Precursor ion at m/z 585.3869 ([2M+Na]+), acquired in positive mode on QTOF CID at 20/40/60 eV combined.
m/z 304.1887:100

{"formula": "C16H27NO3"}
